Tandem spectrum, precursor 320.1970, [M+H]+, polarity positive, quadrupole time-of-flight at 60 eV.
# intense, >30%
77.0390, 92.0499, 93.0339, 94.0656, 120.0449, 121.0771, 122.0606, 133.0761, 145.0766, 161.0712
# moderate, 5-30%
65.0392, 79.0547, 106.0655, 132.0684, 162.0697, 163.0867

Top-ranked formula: C17H25N3O3. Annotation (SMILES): COCC1CN(C(=O)c2cnc(C)nc2C2CC2)CC(C)(C)O1.
